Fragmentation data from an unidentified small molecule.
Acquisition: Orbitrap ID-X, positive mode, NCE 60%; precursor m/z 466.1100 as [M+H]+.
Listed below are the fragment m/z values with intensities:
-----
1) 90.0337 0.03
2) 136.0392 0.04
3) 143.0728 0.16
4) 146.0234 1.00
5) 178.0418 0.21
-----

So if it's [M+H]+, the molecule itself is 466.1100 - 1.0073 = 465.1027 Da.
168 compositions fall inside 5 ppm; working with C23H20ClN5O2S (+0.2 ppm; RDBE 16).
Explaining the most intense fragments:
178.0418 C10H9ClN+, loss of C13H12N4O2S
146.0234 C8H4NO2+, loss of C15H17ClN4S
143.0728 C10H9N+, loss of C13H12ClN4O2S
90.0337 C6H4N+, loss of C17H17ClN4O2S
Fragment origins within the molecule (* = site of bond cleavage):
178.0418 *CCc1c[nH]c2ccc(Cl)cc12
146.0234 *C(=O)Nc1cccc(C(*)=O)c1
143.0728 *CCc1c[nH]c2ccc(*)cc12
90.0337 *Nc1cccc(*)c1
Hit: N-(3-{[2-(5-CHLORO-1H-INDOL-3-YL)ETHYL]CARBAMOYL}PHENYL)-5-CYCLOPROPYL-1,3,4-THIADIAZOLE-2-CARBOXAMIDE, C23H20ClN5O2S, c1(NC(=O)c2nnc(C3CC3)s2)cccc(C(=O)NCCc2c[nH]c3ccc(Cl)cc23)c1
